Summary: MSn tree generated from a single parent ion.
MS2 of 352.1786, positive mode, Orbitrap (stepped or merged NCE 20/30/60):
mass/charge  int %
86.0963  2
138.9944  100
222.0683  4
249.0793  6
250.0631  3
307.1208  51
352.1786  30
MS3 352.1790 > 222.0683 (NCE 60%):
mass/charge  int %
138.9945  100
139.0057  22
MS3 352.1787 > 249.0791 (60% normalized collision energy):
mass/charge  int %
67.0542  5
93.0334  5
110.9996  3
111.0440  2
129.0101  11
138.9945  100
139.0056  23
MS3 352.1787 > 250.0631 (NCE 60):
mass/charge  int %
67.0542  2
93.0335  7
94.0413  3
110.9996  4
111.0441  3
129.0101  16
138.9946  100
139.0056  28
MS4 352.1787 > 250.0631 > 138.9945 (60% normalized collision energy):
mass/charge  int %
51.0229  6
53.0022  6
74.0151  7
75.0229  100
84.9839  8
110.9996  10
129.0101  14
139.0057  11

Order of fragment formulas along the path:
C18H27ClN3O2+ -(C6H14N2O)-> C12H13ClNO+
C18H27ClN3O2+ -(C5H13NO)-> C13H14ClN2O+
C18H27ClN3O2+ -(C5H14N2)-> C13H13ClNO2+ -(C6H9NO)-> C7H4ClO+
Q: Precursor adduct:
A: [M+H]+
Q: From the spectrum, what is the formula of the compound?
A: C18H26ClN3O2
Q: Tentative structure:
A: CN(C)CCCNC(=O)C1CCN(C(=O)c2ccccc2Cl)CC1
